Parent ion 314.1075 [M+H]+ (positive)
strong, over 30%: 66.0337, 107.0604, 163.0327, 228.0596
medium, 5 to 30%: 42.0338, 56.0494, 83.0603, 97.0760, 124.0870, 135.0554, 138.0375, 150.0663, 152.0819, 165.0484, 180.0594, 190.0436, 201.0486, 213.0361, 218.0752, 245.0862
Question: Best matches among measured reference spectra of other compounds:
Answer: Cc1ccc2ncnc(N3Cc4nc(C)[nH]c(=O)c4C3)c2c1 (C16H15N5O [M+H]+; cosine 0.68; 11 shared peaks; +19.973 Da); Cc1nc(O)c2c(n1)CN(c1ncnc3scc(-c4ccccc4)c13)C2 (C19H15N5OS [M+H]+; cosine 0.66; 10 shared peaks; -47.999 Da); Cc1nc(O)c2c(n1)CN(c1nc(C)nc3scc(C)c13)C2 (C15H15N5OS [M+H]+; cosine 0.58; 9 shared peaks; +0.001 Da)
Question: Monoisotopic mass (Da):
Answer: 313.0997
Question: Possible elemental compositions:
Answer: C7H17ClFN9S (+0.7 ppm), C15H15N5OS (+1.6 ppm), C7H16F5N5OS (+2.1 ppm), C10H19NO10 (-2.1 ppm); 21 CHNOPSFCl formulas within 5 ppm
Question: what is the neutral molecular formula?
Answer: C15H15N5OS
Question: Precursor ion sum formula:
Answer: C15H16N5OS+
Question: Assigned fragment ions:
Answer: 190.0436 C9H8N3S+; 180.0594 C8H10N3S+; 165.0484 C8H9N2S+; 163.0327 C8H7N2S+; 152.0819 C7H10N3O+; 124.0870 C6H10N3+; 107.0604 C6H7N2+; 83.0603 C4H7N2+
Question: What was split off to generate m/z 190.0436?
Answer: C6H8N2O
Question: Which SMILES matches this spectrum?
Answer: Cc1nc2c(c(=O)[nH]1)CN(c1ncnc3sc(C)c(C)c13)C2
Question: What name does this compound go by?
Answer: 6-{5,6-dimethylthieno[2,3-d]pyrimidin-4-yl}-2-methyl-5H,6H,7H-pyrrolo[3,4-d]pyrimidin-4-ol
Question: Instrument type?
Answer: Orbitrap ID-X
Question: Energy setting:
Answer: NCE 60
